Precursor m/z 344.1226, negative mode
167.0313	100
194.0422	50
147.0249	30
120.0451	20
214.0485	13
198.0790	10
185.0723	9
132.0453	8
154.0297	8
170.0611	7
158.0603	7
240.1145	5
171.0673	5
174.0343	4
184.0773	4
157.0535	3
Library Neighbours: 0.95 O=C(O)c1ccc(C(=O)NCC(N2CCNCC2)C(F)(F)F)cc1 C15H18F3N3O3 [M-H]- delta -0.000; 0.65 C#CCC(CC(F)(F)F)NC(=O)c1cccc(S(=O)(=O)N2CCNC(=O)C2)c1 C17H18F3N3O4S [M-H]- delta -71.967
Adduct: [M-H]-
Formula: C15H18F3N3O3
Precursor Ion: C15H17F3N3O3-
Fragments: 240.1145 C14H14N3O-, 214.0485 C10H7F3NO-, 198.0790 C12H10N2O-, 194.0422 C10H6F2NO-, 185.0723 C11H9N2O-, 132.0453 C8H6NO-, 120.0451 C7H6NO-
Smiles: O=C(O)c1cccc(C(=O)NCC(N2CCNCC2)C(F)(F)F)c1
Instrument: Bruker timsTOF Pro 2
Collision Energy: 40 eV
Ccs: 175.1
